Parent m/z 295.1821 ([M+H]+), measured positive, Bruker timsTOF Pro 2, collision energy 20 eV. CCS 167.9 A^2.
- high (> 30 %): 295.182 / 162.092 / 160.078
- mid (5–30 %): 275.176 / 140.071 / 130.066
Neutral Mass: 294.1744
Formula: C16H23FN2O2
Rdbe: 6
Smiles: Cc1cc(C(=O)N2CCCC(F)(CO)C2)c(C)n1C1CC1
